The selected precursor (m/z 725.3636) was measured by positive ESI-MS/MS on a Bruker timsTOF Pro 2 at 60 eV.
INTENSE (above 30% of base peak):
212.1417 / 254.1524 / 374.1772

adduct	[2M+Na]+
neutral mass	351.1868
precursor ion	C38H58N2NaO6S2+
fragments	374.1772 C19H29NNaO3S+, 254.1524 C15H21NNaO+, 212.1417 C13H19NNa+
formula	C19H29NO3S
rdbe	6
groups	amide, sulfone, benzene ring
smiles	CC(C)C1CCc2ccccc2C1NC(=O)CS(=O)(=O)C(C)(C)C
name	2-(2-methylpropane-2-sulfonyl)-N-[2-(propan-2-yl)-1,2,3,4-tetrahydronaphthalen-1-yl]acetamide
